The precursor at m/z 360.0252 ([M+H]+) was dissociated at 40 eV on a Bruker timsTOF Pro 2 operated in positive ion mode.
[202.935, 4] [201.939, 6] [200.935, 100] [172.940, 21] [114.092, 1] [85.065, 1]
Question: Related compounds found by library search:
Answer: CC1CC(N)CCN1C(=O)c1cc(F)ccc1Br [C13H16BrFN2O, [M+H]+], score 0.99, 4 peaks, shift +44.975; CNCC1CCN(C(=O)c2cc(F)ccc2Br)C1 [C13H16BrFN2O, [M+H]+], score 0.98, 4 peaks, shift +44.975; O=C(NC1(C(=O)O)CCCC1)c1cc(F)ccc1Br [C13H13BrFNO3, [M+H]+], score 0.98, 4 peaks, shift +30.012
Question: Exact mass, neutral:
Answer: 359.0168
Question: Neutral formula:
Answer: C14H15BrFNO4
Question: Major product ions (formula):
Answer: 200.935 C7H3BrFO+, 172.940 C6H3BrF+
Question: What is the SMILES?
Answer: O=C(O)CN(C(=O)c1ccc(Br)c(F)c1)C1CCOCC1
